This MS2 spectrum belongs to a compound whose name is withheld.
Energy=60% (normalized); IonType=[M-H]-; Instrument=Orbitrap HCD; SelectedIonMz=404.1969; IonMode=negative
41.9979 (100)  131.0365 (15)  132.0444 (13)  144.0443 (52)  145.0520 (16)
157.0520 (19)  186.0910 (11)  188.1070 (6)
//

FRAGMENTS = 157.0520 C10H7NO-, 145.0520 C9H7NO-, 144.0443 C9H6NO-, 131.0365 C8H5NO-, 41.9979 CNO-
FORMULA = C24H27N3O3
GROUPS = amide, lactam, methoxy, benzene ring, indole
SMILES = COc1ccc2[nH]cc(CCNC(=O)C(C(C)C)N3Cc4ccccc4C3=O)c2c1
NAME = EiM08-27874
